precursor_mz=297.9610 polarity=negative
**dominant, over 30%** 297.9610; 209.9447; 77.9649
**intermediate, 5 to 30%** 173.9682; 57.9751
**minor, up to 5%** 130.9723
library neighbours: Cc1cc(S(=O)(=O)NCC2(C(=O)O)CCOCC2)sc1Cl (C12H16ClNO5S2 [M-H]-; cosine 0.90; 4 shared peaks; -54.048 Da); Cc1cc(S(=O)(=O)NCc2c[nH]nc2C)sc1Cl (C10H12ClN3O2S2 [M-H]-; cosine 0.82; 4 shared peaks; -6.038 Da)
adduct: [M-H]-
formula: C8H10ClNO5S2
fragments: 209.9447 C5H5ClNO2S2-, 173.9682 C5H4NO2S2-, 130.9723 C5H4ClS-, 77.9649 NO2S-, 57.9751 CNS-
smiles: Clc1sc(S(=O)(=O)NCC(O)C(=O)O)cc1C
instrument: Orbitrap ID-X
collision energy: stepped or merged NCE 20/30/60
